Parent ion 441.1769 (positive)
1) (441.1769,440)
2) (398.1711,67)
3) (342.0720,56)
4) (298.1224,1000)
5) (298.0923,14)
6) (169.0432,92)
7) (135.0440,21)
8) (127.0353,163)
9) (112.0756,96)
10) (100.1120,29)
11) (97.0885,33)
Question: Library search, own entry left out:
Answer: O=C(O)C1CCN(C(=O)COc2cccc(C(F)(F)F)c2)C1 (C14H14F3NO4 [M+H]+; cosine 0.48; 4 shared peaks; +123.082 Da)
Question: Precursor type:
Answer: [M+H]+
Question: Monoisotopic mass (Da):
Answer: 440.1694
Question: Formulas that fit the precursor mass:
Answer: C18H20F4N8O (0.0 ppm), C20H26F2N4O3S (+0.6 ppm), C12H22F2N10O6 (+1.0 ppm), C14H32Cl2F2N6OS (-1.6 ppm); 103 CHNOPSFCl formulas within 5 ppm
Question: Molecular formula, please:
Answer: C20H26F2N4O3S
Question: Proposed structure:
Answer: CCCn1cc(C(=O)NCc2ccc(F)cc2F)c(S(=O)(=O)N2CCC(C)CC2)n1
Question: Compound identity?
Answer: N-[(2,4-DIFLUOROPHENYL)METHYL]-3-[(4-METHYLPIPERIDIN-1-YL)SULFONYL]-1-PROPYL-1H-PYRAZOLE-4-CARBOXAMIDE
Question: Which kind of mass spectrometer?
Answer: Orbitrap ID-X
Question: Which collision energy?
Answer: 20% (normalized)
